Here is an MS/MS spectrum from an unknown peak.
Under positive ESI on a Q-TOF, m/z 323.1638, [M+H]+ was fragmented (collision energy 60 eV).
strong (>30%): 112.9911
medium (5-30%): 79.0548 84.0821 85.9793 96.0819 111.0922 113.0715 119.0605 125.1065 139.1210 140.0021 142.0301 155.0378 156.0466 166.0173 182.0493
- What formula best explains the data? C16H23ClN4O
- Connectivity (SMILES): c1nc(C(C)C)nc(C(=O)N2CCN3CCCCC3C2)c1Cl
